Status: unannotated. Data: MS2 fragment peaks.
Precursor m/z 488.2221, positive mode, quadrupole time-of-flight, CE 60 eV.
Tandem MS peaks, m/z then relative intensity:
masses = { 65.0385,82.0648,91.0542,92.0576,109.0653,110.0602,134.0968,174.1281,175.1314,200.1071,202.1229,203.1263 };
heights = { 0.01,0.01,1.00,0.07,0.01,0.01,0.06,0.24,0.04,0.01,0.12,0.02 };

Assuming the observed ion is [M+H]+, M is 488.2221 - 1.0073 = 487.2148 Da.
formula_candidates=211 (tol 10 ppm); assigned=C25H33N3O5S; error=+1.5 ppm; rdbe=11
Major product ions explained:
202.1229 C13H16NO+, loss of C12H18N2O4S
174.1281 C12H16N+, loss of C13H18N2O5S
134.0968 C9H12N+, loss of C16H22N2O5S
91.0542 C7H7+, loss of C18H27N3O5S; benzyl/tropylium
Substructure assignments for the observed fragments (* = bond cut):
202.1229 *C(=O)C1CCCN(Cc2ccccc2)C1
174.1281 *C1CCCN(Cc2ccccc2)C1
91.0542 *Cc1ccccc1
This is 1-(1-benzylpiperidine-3-carbonyl)-4-(2,5-dimethoxybenzenesulfonyl)piperazine (C25H33N3O5S): COc1ccc(OC)c(S(=O)(=O)N2CCN(C(=O)C3CCCN(Cc4ccccc4)C3)CC2)c1
